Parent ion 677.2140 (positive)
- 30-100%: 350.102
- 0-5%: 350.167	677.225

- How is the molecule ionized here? [2M+Na]+
- Identify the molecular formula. C16H14FN5O2
- Which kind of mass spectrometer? Bruker timsTOF Pro 2
- Energy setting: 40 eV
- CCS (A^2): 268.7
